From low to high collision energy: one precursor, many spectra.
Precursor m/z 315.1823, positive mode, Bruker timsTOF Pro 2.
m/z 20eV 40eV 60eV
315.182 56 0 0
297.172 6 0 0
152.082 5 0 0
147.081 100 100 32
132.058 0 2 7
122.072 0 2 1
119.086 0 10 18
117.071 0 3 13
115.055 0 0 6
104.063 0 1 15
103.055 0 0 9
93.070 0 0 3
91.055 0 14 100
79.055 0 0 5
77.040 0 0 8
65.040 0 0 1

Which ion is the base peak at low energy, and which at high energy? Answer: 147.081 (C10H11O+) and 91.055 (C7H7+), respectively.
ADDUCT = [M+H]+
FORMULA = C17H22N4O2
SMILES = CC(C)c1ccc(C(=O)NCc2nnc(C3CCOC3)[nH]2)cc1
